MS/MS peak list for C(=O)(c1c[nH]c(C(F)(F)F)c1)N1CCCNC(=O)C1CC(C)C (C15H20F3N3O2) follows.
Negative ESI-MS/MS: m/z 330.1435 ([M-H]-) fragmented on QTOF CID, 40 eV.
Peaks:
over 30%: m/z 133.0145 [C5H2F3N-] / 134.0217 [C5H3F3N-] / 161.0093 [C6H2F3NO-] / 229.0230 [C9H4F3N2O2-] / 245.0906 [C11H12F3N2O-]
5 to 30%: m/z 114.0155 [C5H2F2N-] / 159.0172 [C6H2F3N2-] / 185.0334 [C8H4F3N2-] / 272.0772 / 302.1484 [C14H19F3N3O-] / 330.1430 [C15H19F3N3O2-]
up to 5%: m/z 169.1339 [C9H17N2O-] / 228.0880 [C11H11F3N2-] / 229.0902 / 286.1526 [C14H19F3N3-] / 310.1365 [C15H18F2N3O2-]
CCS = 174.8
